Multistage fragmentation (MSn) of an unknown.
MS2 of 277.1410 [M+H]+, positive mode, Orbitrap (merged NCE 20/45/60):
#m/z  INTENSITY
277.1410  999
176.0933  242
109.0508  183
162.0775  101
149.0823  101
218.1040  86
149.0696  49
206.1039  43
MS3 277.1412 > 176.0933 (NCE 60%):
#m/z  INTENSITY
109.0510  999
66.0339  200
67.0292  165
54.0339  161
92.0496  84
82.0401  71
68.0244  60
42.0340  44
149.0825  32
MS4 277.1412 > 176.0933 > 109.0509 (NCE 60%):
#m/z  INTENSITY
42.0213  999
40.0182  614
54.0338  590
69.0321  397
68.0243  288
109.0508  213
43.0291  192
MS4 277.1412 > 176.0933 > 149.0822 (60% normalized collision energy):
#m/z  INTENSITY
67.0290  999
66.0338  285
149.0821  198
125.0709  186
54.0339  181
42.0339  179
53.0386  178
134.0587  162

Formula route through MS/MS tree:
C12H17N6O2+ -(C4H7NO2)-> C8H10N5+ -(CHN)-> C7H9N4+
formula	C12H16N6O2
smiles	CNC(=O)C1CN(c2cc(C)nc3ncnn23)CCO1
